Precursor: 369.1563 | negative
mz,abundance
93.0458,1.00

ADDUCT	[M+HCOO]-
FORMULA	C18H20N4O2
FRAGMENTS	93.0458 C5H5N2-
RDBE	11
SMILES	O=C(Nc1ccncc1)NC1CCCN(C(=O)c2ccccc2)C1
NAME	3-(1-benzoylpiperidin-3-yl)-1-(pyridin-4-yl)urea
INSTRUMENT	Bruker timsTOF Pro 2
COLLISION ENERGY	60 eV
CCS	189.9
